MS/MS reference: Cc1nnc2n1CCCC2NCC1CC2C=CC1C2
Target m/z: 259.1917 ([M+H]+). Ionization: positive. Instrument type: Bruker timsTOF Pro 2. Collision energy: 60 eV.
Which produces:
- 110.0969 | 100.0 (C7H12N+)
- 79.0551 | 81.2 (C6H7+)
- 77.0394 | 70.5 (C6H5+)
- 91.0546 | 26.2 (C7H7+)
- 78.0346 | 24.2
- 68.0504 | 24.2 (C4H6N+)
- 136.0876 | 17.8 (C7H10N3+)
- 95.0609 | 17.5 (C5H7N2+)
- 80.0502 | 8.9 (C5H6N+)
- 70.0662 | 5.5 (C4H8N+)
- 95.0740 | 5.2 (C6H9N+)
- 82.0665 | 5.1 (C5H8N+)
- 94.0652 | 5.1 (C6H8N+)
- 105.0704 | 4.5 (C8H9+)
- 69.0588 | 4.1 (C4H7N+)
CCS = 166.0
